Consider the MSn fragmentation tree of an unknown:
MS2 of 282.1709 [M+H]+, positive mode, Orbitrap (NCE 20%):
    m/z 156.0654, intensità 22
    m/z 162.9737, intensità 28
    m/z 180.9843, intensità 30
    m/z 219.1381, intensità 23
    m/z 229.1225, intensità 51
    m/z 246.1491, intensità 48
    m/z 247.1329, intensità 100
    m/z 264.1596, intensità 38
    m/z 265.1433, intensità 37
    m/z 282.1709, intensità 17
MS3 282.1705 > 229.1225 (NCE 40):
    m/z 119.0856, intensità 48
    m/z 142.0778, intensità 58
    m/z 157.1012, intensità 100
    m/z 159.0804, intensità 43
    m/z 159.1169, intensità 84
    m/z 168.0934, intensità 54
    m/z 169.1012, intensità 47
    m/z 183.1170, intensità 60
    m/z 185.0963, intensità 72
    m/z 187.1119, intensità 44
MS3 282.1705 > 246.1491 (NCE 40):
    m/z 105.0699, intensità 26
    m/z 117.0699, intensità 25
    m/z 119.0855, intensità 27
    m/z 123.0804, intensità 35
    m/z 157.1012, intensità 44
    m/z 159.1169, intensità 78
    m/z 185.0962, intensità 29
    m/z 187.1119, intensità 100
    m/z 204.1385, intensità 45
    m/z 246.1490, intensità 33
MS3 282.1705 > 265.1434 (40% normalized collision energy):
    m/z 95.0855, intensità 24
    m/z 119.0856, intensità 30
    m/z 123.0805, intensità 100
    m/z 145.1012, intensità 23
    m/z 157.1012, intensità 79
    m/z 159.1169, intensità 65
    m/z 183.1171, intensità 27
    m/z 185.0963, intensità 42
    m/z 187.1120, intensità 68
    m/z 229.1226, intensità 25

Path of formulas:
C15H24NO4+ -(H7NO2)-> C15H17O2+
C15H24NO4+ -(H4O2)-> C15H20NO2+
C15H24NO4+ -(H3N)-> C15H21O4+
{"formula": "C15H23NO4", "class": "Fatty acids and conjugates", "smiles": "CC1CC(=CCC(CC(N)=O)CC(=O)O)C(=O)C(C)C1", "name": "Secocycloheximide A"}
